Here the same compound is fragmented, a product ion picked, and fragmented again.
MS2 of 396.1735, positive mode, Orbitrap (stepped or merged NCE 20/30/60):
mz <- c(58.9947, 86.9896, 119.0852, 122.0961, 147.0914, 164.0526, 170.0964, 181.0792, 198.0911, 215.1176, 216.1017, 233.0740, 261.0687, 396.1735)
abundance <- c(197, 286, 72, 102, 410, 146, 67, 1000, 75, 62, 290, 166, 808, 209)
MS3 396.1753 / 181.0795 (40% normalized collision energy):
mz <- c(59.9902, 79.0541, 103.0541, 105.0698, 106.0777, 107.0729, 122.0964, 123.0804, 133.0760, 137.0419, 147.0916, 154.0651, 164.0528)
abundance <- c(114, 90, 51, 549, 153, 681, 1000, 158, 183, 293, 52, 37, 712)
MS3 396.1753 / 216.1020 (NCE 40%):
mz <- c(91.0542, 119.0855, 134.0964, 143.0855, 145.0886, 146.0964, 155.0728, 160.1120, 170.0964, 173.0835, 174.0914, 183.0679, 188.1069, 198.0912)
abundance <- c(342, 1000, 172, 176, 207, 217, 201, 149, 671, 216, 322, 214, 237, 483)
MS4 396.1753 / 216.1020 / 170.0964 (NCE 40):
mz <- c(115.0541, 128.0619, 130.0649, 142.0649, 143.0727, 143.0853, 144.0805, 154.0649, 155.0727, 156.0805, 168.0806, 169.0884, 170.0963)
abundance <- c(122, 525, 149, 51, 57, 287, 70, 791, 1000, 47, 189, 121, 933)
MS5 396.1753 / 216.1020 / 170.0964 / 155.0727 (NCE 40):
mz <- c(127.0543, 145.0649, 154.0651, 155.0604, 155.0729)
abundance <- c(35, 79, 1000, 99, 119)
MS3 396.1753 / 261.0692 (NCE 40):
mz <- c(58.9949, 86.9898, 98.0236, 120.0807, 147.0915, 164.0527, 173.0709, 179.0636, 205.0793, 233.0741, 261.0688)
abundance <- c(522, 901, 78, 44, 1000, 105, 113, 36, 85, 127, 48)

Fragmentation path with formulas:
C22H26N3O2S+, minus C13H13NO2 gives C9H13N2S+
C22H26N3O2S+, minus C9H12N2S gives C13H14NO2+, minus CH2O2 gives C12H12N+, minus CH3 gives C11H9N+
C22H26N3O2S+, minus C9H13N gives C13H13N2O2S+
adduct: [M+H]+
formula: C22H25N3O2S
smiles: Cc1cc(C)c(NC(=O)CC2SC(Nc3ccc(C)c(C)c3)=NC2=O)c(C)c1
